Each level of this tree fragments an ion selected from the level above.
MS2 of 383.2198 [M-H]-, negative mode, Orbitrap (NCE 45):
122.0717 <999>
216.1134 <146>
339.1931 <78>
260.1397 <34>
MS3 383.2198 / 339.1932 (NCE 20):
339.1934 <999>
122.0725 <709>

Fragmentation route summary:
C20H27N6O2-, minus C2H4O gives C18H23N6O-
Composition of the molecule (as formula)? C20H28N6O2
Annotated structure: CC1Cc2c(C(=O)N3CCC(n4nnc5c4CCCC5)CC3)n[nH]c2C(C)O1
